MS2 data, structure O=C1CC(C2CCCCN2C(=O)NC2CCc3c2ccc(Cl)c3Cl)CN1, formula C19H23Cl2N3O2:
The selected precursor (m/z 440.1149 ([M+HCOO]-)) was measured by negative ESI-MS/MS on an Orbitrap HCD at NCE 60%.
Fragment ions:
m/z: 44.998; y: 100
m/z: 167.119; y: 21
m/z: 182.978; y: 20
m/z: 52.019; y: 19
m/z: 41.998; y: 17
m/z: 144.962; y: 15
m/z: 165.104; y: 6
m/z: 138.093; y: 5
m/z: 197.989; y: 2
